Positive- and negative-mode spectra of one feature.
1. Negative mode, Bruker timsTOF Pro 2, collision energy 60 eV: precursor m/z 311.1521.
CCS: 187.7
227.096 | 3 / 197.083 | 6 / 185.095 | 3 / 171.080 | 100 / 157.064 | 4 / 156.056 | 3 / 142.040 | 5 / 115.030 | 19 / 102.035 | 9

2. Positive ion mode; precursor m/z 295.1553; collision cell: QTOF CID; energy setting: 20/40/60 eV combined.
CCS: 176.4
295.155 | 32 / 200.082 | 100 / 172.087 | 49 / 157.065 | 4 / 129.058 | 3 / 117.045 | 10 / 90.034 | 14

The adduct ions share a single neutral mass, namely 312.1594 from 311.1521 as [M-H]-; 312.1586 from 295.1553 as [M+H-H2O]+.
Based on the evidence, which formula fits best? C17H20N4O2. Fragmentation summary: from the [M-H]- precursor, 197.083 C11H9N4-, 171.080 C12H11O-, 142.040 C8H4N3-, 102.035 C7H4N-. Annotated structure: CCc1nc(-c2ccc(C(=O)N3CC(O)C4(CC4)C3)cc2)n[nH]1.
